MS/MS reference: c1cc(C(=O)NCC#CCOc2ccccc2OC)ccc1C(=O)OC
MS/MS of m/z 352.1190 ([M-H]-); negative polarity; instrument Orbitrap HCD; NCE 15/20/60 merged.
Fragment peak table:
>30% | 108.021 / 123.044
5-30% | 228.065
<5% | 142.041 / 201.054
